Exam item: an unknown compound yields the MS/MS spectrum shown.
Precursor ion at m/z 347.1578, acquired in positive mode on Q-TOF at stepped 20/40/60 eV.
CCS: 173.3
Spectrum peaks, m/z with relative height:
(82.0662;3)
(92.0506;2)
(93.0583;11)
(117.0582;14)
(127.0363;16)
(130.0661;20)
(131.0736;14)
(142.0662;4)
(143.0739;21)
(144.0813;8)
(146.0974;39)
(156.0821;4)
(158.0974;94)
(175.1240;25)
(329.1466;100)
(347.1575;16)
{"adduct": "[M+H]+", "formula": "C19H20F2N2O2", "smiles": "O=C(Cc1ccc(F)c(F)c1)N1CCC(O)(Cc2ccccn2)CC1"}
